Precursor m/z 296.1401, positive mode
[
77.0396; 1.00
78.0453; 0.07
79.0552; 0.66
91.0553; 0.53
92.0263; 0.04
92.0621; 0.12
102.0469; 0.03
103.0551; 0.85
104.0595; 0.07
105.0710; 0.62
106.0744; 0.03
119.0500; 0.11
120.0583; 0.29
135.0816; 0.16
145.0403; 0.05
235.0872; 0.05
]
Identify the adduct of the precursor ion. [M+H]+. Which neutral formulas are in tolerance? C9H19ClFN7O (+1.6 ppm), C17H17N3O2 (+2.5 ppm), C11H19F2N3O4 (-5.2 ppm), C10H14FN9O (+7.8 ppm); 23 CHNOPSFCl formulas within 10 ppm. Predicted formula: C17H17N3O2. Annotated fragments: 103.0551 C8H7+, 79.0552 C6H7+, 77.0396 C6H5+. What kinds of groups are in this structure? methoxy, benzene ring, pyrimidine. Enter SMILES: COc1ccc(CCNc2nc3ccccc3c(=O)[nH]2)cc1. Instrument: Bruker timsTOF Pro 2. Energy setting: 60 eV. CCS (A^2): 161.7.
